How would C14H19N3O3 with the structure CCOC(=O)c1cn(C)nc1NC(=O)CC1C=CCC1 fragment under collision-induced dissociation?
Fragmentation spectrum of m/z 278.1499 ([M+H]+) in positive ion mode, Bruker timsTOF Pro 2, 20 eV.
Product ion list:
strong (>30%): 232.109 170.093 124.051
medium (5-30%): 278.150 166.062
weak (<5%): 142.062
Ion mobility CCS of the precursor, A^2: 165.0
